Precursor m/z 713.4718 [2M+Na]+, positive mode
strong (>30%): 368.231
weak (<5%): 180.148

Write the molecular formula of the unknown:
C20H31N3O2
Annotated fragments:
368.231 C20H31N3NaO2+
SMILES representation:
CCC(Oc1ccccc1C)C(=O)N1CC(N2CCN(CC)CC2)C1
Which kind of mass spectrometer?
Bruker timsTOF Pro 2
Which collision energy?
20/40/60 eV combined
CCS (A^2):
286.7
